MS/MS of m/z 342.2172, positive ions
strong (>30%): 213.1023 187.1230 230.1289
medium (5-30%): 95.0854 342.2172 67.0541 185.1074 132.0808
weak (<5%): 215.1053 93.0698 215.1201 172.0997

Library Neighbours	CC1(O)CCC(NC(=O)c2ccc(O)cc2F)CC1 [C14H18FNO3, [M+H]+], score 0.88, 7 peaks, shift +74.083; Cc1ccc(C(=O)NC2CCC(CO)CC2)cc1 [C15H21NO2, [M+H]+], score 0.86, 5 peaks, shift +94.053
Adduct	[M+H]+
Formula	C20H27N3O2
Fragments	230.1289 C13H16N3O+; 213.1023 C13H13N2O+; 187.1230 C12H15N2+; 185.1074 C12H13N2+; 95.0854 C7H11+; 67.0541 C5H7+
Smiles	CCc1nc2ccc(C(=O)NC3CCC(CO)CC3)cc2nc1CC
Instrument	Orbitrap ID-X
Collision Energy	45% (normalized)
